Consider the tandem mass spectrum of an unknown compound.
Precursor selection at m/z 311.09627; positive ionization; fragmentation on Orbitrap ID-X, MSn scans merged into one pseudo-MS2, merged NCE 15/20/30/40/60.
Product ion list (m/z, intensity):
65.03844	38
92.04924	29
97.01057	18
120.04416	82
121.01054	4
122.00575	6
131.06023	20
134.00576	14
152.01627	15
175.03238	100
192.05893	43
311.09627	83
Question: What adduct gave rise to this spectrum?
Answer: [M+H]+
Question: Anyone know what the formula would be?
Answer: C16H14N4OS
Question: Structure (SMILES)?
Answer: O=C(Cc1cccnc1)NCc1nccnc1-c1ccsc1
